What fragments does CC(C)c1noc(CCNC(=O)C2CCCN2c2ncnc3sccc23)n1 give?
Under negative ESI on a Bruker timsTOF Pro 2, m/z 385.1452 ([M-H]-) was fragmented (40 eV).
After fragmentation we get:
major, > 30 %: m/z 125.072	204.060
moderate, 5–30 %: m/z 135.003
minor, ≤ 5 %: m/z 201.021	247.073	176.025	176.034	176.032
CCS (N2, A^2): 195.1
